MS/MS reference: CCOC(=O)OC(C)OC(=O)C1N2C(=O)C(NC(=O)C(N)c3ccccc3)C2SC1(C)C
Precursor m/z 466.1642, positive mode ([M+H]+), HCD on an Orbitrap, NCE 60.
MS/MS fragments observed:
- low [0-5%]: 70.0650 79.0541 [C6H7+] 91.0539 [C7H7+] 118.0651 [C8H8N+] 142.0321 [C6H8NOS+] 142.0557 [C6H10N2S+] 157.0759 [C10H9N2+] 202.0975 [C11H12N3O+]
- mid [5-30%]: 45.0334 [C2H5O+] 69.0445 [C3H5N2+] 87.0261 [C4H7S+] 127.0322 [C5H7N2S+] 134.0600 [C8H8NO+] 160.0427 [C6H10NO2S+]
- high [30-100%]: 106.0649 [C7H8N+] 114.0370 [C5H8NS+]
